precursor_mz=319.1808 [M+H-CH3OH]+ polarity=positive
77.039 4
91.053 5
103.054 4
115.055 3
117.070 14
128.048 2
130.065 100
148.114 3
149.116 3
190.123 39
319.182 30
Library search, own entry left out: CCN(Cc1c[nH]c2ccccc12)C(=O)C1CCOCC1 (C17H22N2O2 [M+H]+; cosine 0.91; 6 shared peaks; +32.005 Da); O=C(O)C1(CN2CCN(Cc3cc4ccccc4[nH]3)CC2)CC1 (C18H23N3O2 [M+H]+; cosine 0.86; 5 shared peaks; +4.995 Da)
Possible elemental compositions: C22H26N2O2 (+0.9 ppm), C12H27FN8OS (-4.3 ppm), C18H22N8 (+8.6 ppm); 32 CHNOPSFCl formulas within 10 ppm
Molecular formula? C22H26N2O2
Q: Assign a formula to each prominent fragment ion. 190.123 C12H16NO+; 130.065 C9H8N+; 117.070 C9H9+; 115.055 C9H7+; 103.054 C8H7+; 91.053 C7H7+; 77.039 C6H5+
The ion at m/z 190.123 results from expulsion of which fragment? C9H7N
Inferred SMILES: COCC(Cc1ccccc1)N(C)C(=O)CCc1c[nH]c2ccccc12
Instrument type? Bruker timsTOF Pro 2
Energy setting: 20/40/60 eV combined
Collision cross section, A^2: 171.5
